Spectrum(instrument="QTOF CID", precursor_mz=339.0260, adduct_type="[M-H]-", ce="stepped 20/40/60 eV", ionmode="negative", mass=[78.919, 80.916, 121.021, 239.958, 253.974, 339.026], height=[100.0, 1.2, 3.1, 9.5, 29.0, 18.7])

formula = C13H14BrFN4O
fragments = 253.974 C9H6BrFN3-; 239.958 C8H4BrFN3-; 78.919 Br-
smiles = CCCNC(=O)Cn1cc(Br)c(-c2ccc(F)cn2)n1
